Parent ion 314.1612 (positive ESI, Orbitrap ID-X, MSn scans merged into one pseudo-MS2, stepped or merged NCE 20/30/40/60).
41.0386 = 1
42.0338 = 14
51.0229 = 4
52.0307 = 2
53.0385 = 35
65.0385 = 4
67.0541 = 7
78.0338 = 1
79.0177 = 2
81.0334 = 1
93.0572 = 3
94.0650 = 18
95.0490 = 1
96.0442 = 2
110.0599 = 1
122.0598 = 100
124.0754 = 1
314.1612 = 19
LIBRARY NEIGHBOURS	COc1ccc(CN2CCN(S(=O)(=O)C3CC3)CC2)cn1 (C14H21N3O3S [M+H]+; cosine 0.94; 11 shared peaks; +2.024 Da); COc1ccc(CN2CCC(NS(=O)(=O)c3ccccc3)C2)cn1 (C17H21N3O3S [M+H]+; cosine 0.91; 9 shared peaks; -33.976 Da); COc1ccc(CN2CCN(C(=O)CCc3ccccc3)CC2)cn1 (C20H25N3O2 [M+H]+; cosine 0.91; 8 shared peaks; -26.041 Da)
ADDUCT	[M+H]+
CANDIDATE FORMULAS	C16H19N5O2 (+0.2 ppm), C8H21ClFN9O (-0.8 ppm), C16H27NOS2 (+1.7 ppm), C11H20ClN9 (+2.9 ppm); 12 CHNOPSFCl formulas within 5 ppm
FORMULA	C16H19N5O2
FRAGMENTS	122.0598 C7H8NO+; 94.0650 C6H8N+; 67.0541 C5H7+; 53.0385 C4H5+; 42.0338 C2H4N+
NAME	N-{1-[(6-METHOXYPYRIDIN-3-YL)METHYL]PYRROLIDIN-3-YL}PYRAZINE-2-CARBOXAMIDE
SMILES	COc1ccc(CN2CCC(NC(=O)c3cnccn3)C2)cn1
